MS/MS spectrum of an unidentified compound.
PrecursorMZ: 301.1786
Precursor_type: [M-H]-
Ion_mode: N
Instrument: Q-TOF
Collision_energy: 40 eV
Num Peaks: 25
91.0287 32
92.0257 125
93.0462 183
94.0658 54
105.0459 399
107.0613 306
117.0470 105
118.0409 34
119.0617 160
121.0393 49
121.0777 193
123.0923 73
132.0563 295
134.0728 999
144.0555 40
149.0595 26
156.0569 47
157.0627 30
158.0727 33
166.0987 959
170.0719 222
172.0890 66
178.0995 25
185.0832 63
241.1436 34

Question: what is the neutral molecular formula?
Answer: C15H22N6O
Question: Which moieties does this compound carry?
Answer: methoxy; tertiary amine; pyrrolidine; imidazole
Question: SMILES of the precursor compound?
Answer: COC1CC(c2ncc[nH]2)N(Cc2cn(CC3CC3)nn2)C1
